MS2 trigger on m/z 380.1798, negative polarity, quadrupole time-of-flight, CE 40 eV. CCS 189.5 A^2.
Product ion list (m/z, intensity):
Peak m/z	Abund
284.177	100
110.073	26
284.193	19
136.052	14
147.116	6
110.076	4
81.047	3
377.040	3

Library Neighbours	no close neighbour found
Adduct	[M+HCOO]-
Neutral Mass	335.1809
Candidate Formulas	C10H25ClF3N7 (+1.2 ppm), C18H23F2N3O (+2.0 ppm), C18H26FN3S (-4.6 ppm), C21H22FN3 (+5.4 ppm); 25 CHNOPSFCl formulas within 10 ppm
Formula	C18H23F2N3O
Fragments	284.177 C17H22N3O-; 147.116 C11H15-; 136.052 C6H6N3O-; 110.073 C5H8N3-
Groups	amide, benzene ring, imidazole
Smiles	C(CNC(=O)C(c1ccccc1)C(C)CC)c1nccn1C(F)F
